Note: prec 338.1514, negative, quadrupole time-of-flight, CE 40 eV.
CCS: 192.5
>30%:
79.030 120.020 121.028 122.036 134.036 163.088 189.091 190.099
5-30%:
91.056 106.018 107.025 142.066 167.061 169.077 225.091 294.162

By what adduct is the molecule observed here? [M-H]-. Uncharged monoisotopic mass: 339.1583. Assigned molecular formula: C19H21N3O3. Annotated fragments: 190.099 C10H12N3O-, 134.036 C6H4N3O-, 122.036 C5H4N3O-, 120.020 C5H2N3O-, 79.030 C4H3N2-. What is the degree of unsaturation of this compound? 11. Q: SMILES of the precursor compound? O=C(O)c1cnc(C(=O)N(CCc2ccccc2)C2CCCC2)cn1.
